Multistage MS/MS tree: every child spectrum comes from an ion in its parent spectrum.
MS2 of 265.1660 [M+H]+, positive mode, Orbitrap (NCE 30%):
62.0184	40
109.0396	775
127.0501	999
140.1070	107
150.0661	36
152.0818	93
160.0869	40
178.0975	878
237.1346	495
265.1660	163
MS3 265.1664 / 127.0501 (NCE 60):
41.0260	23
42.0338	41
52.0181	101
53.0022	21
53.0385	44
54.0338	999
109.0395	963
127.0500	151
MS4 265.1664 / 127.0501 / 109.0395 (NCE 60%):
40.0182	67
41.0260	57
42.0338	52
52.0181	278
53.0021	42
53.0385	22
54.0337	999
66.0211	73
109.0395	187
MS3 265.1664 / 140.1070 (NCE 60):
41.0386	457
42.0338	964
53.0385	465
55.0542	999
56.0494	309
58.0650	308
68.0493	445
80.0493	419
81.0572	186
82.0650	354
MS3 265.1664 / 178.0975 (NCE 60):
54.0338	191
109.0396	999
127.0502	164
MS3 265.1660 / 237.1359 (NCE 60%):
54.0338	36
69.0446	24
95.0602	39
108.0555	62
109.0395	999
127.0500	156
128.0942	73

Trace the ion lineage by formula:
C13H21N4O2+, minus C5H7N3O gives C8H14NO+
C13H21N4O2+, minus C4H9NO gives C9H12N3O+
C13H21N4O2+, minus C2H4 gives C11H17N4O2+
What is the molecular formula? C13H20N4O2. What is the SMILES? C(=O)(c1ccn(C)n1)N1CCC(N2CCOCC2)C1.
